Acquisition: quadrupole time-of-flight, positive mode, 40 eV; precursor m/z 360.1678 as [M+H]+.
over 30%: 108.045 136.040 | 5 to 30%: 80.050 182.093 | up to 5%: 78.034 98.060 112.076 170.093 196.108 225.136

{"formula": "C17H21N5O4", "smiles": "Cc1noc(C2CN(C3CN(C(=O)Cn4ccccc4=O)C3)CCO2)n1"}
